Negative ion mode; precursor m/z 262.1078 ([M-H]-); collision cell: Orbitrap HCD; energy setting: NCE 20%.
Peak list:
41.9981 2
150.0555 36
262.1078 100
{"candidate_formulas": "C8H18N5O3P (+1.3 ppm), C9H17F4NO3 (+2.4 ppm), C14H17NO4 (-2.6 ppm), C7H14FN7O3 (+3.3 ppm); 8 CHNOPSFCl formulas within 5 ppm", "formula": "C14H17NO4", "precursor_ion": "C14H16NO4-", "fragments": "150.0555 C8H8NO2-", "groups": "carboxylic acid; amide; alcohol; benzene ring", "smiles": "O=C(NCC1(C(=O)O)CCC1)c1ccc(CO)cc1"}
